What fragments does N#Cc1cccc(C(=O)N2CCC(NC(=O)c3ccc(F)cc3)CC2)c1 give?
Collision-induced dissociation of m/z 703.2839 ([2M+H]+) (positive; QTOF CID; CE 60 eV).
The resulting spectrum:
> 30 %: m/z 123.0243
5–30 %: m/z 130.0292
≤ 5 %: m/z 95.0292 212.1177 213.1025
CCS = 262.3
